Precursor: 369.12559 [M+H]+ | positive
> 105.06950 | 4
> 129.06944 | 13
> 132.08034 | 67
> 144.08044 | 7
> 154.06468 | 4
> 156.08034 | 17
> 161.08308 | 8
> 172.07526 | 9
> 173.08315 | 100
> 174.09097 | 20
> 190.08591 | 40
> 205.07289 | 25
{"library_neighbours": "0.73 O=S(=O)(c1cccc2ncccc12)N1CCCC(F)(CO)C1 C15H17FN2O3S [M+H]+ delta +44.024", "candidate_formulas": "C9H22F2N4O7S (+1.6 ppm), C11H19F2N6O4P (+2.6 ppm), C20H20N2O3S (-3.1 ppm); 59 CHNOPSFCl formulas within 5 ppm", "formula": "C20H20N2O3S", "smiles": "Cc1cc(=O)[nH]c2c(C)cc(S(=O)(=O)N3CCc4ccccc4C3)cc12", "instrument": "Orbitrap ID-X", "collision_energy": "NCE 60%"}
